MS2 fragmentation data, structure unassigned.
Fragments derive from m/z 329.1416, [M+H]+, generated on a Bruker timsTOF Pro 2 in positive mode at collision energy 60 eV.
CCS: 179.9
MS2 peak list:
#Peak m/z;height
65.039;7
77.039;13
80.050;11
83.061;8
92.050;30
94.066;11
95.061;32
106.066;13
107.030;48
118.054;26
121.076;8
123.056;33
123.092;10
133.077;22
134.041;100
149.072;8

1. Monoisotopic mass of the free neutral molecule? 328.1336
2. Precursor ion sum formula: C17H18FN4O2+
3. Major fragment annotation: 134.041 C8H5FN+; 107.030 C7H4F+; 77.039 C6H5+
4. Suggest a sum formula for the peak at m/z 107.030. C7H4F+
5. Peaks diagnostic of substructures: 77.039 = phenyl
6. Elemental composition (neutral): C17H17FN4O2
7. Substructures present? amide; nitrile; benzene ring; pyrazole; aryl fluoride
8. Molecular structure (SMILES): Cn1cc(C(=O)NCc2cc(C#N)ccc2F)c(C2CCOC2)n1
